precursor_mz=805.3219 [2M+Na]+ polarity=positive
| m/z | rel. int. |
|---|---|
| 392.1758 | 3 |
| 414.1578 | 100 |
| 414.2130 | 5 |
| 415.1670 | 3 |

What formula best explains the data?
C18H25N5O3S
Precursor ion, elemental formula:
C36H50N10NaO6S2+
Instrument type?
Bruker timsTOF Pro 2
Energy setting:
20/40/60 eV combined
CCS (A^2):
267.1
